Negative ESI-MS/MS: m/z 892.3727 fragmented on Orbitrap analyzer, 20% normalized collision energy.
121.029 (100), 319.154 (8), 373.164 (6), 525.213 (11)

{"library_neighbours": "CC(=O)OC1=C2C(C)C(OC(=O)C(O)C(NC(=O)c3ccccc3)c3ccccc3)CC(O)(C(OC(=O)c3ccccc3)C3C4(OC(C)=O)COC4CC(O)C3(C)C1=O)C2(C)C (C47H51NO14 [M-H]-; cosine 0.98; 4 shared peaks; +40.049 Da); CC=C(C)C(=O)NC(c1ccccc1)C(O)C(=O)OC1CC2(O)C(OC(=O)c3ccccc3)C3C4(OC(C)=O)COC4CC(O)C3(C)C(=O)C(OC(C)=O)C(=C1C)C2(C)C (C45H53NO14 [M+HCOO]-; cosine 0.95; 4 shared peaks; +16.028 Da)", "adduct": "[M+HCOO]-", "neutral_mass": "847.3779", "formula": "C46H57NO14", "class": "Lipids and lipid-like molecules > Prenol lipids", "groups": "ester; amide; ketone; alcohol; benzene ring", "smiles": "CCCCCC(=O)NC(c1ccccc1)C(O)C(=O)OC1CC2(O)C(OC(=O)c3ccccc3)C3C4(OC(C)=O)COC4CC(O)C3(C)C(=O)C(OC(C)=O)C(=C1C)C2(C)C", "name": "Taxol C", "main_family": "Taxaceae"}
